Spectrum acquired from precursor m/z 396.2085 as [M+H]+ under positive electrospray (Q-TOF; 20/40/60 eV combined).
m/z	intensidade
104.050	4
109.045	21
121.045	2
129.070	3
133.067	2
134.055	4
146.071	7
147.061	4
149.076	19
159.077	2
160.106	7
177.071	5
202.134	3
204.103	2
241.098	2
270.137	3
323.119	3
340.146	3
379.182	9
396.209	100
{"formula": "C23H26FN3O2", "fragments": "379.182 C23H24FN2O2+; 149.076 C10H10F+; 109.045 C7H6F+", "smiles": "NC(=O)c1cc(N2CCCCC2)ccc1NC(=O)C1(Cc2ccccc2F)CC1"}
